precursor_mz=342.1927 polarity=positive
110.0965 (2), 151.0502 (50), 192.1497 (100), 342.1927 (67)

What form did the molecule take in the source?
[M+H]+
Predicted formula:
C18H23N5O2
Give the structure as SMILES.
Cc1cnn(C2CC3CCC(C2)N3C(=O)Cn2cnc(C)cc2=O)c1
MS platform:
Orbitrap ID-X
Energy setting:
NCE 20%
